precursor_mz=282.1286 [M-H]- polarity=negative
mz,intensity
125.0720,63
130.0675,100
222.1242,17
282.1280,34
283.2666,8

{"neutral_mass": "283.1354", "candidate_formulas": "C13H18F5N (-0.2 ppm), C13H21N3O2S (+1.5 ppm), C10H20ClF2N5 (-5.8 ppm); 20 CHNOPSFCl formulas within 10 ppm", "formula": "C13H21N3O2S", "smiles": "CC(C)c1cc(NC(=O)N2CCSC(C)(C)C2)no1", "instrument": "Bruker timsTOF Pro 2", "collision_energy": "20/40/60 eV combined", "ccs": "174.5"}
